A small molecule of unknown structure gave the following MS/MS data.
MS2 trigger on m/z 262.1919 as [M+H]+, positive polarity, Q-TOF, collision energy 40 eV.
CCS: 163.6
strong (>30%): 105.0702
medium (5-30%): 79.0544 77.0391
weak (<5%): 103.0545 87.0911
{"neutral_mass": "261.1841", "diagnostic_ions": "77.0391 = phenyl", "formula": "C15H23N3O", "rdbe": "6", "smiles": "Cc1ccccc1CN1CCN(C(=O)C(C)N)CC1"}
